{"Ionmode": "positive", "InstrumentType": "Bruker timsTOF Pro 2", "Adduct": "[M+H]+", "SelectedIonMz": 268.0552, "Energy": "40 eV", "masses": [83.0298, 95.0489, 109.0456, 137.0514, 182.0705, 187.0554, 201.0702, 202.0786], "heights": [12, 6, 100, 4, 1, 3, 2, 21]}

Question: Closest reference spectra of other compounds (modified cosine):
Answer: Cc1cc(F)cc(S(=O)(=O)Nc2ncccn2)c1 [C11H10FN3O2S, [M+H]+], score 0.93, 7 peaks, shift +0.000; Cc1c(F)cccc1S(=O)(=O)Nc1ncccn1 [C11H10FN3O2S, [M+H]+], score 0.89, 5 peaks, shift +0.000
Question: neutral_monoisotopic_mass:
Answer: 267.0478
Question: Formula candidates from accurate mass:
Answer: C11H10FN3O2S (+0.6 ppm), C6H11ClFN7S (+3.8 ppm), C6H5F4N7O (-4.7 ppm), C10H15ClFNO2S (-6.3 ppm); 33 CHNOPSFCl formulas within 10 ppm
Question: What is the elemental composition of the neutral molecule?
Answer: C11H10FN3O2S
Question: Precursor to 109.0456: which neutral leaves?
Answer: C4H5N3O2S
Question: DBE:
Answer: 8
Question: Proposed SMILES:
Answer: c1cc(C)c(F)cc1S(=O)(=O)Nc1ncccn1
